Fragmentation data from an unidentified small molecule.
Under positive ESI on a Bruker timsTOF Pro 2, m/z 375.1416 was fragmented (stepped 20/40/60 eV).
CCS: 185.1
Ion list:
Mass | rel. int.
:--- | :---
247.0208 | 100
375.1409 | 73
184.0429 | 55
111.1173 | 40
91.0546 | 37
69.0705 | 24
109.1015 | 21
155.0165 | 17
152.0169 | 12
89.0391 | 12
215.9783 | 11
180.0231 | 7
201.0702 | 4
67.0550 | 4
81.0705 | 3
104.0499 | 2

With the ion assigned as [M+H]+, the free molecule has mass 375.1416 - 1.0073 = 374.1343.
Accurate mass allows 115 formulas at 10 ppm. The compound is C16H26N2O4S2 (+2.5 ppm, 5 rings plus double bonds).
Formulas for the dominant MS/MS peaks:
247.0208 C8H11N2O3S2+, loss of C8H16O
184.0429 C8H10NO2S+, loss of C8H17NO2S
111.1173 C8H15+, loss of C8H12N2O4S2
91.0546 C7H7+, loss of C9H20N2O4S2; benzyl/tropylium
69.0705 C5H9+, loss of C11H18N2O4S2
Hence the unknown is CNS(=O)(=O)c1cccc(CNS(=O)(=O)CC2(C)CCCCC2)c1, corresponding to C16H26N2O4S2.
